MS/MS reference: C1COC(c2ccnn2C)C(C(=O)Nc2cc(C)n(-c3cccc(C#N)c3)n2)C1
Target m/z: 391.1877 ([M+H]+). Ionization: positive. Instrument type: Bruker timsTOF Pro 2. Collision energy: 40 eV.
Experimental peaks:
83.0611 <43> C4H7N2+; 95.0611 <130> C5H7N2+; 111.0445 <40> C6H7O2+; 121.0765 <147> C7H9N2+; 133.0763 <52> C8H9N2+; 147.0560 <34> C8H7N2O+; 147.0923 <232> C9H11N2+; 149.0713 <44> C8H9N2O+; 149.1079 <73> C9H13N2+; 165.0670 <159> C8H9N2O2+; 165.1029 <57> C9H13N2O+; 167.1185 <529> C9H15N2O+; 175.0873 <179> C10H11N2O+; 182.0722 <35> C11H8N3+; 193.0978 <281> C10H13N2O2+; 199.0984 <271> C11H11N4+; 209.0825 <51> C12H9N4+; 225.0775 <1000> C12H9N4O+; 263.0931 <43> C15H11N4O+; 291.1338 <162> C16H15N6+
Collision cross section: 185.4
